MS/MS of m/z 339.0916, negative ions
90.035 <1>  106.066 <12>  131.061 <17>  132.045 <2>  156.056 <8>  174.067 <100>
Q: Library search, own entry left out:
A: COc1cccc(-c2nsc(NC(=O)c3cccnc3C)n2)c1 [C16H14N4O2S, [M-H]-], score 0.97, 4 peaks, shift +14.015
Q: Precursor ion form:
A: [M-H]-
Q: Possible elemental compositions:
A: C17H16N4O2S (-1.5 ppm), C10H21N4O5PS (+5.4 ppm), C16H21ClN2O2S (-6.9 ppm); 88 CHNOPSFCl formulas within 10 ppm
Q: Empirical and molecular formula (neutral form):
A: C17H16N4O2S
Q: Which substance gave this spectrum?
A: N-[3-(3-methoxyphenyl)-1,2,4-thiadiazol-5-yl]-2,6-dimethylpyridine-3-carboxamide
Q: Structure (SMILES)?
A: COc1cccc(-c2nsc(NC(=O)c3ccc(C)nc3C)n2)c1
Q: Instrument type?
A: Bruker timsTOF Pro 2
Q: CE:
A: 60 eV
Q: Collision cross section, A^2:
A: 187.6
